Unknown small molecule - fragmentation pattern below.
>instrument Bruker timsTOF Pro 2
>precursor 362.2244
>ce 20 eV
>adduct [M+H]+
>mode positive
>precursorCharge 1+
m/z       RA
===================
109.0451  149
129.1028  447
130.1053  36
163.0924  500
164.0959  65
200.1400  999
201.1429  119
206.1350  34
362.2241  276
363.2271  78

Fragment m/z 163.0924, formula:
C11H12F+
Which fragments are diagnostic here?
109.0451 = fluorobenzyl
Formula:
C20H28FN3O2
Name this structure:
1-(2-{[cyclobutyl(4-fluorophenyl)methyl]amino}propanoyl)piperidine-3-carboxamide
Assigned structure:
CC(NC(c1ccc(F)cc1)C1CCC1)C(=O)N1CCCC(C(N)=O)C1
